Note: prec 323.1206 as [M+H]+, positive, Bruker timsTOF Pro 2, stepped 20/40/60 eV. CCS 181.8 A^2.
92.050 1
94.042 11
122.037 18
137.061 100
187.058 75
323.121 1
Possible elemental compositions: C16H16F2N2O3 (+1.3 ppm), C13H17F3N2O4 (-2.2 ppm), C14H13F3N6 (-6.4 ppm), C9H19N6O5P (-6.6 ppm); 61 CHNOPSFCl formulas within 10 ppm
Molecular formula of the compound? C16H16F2N2O3
Fragmentation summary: 187.058 C9H9F2O2+, 94.042 C6H6O+
Which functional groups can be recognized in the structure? amide; methoxy; benzene ring; pyridine
Q: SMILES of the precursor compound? COc1cc(CNC(=O)c2cccc(C)n2)ccc1OC(F)F
